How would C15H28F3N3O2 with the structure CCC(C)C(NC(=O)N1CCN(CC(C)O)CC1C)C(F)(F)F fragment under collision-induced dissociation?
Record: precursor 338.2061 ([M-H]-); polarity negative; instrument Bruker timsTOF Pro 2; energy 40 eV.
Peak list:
30-100%: [68.9956 [CF3-]]
5-30%: [268.2047 [C14H26N3O2-] 180.0634 160.0574 [C7H8F2NO-] 157.1340 [C8H17N2O-] 155.1187 [C8H15N2O-] 140.0519 [C7H7FNO-]]
0-5%: [82.0660 [C5H8N-]]
Collision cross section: 180.2
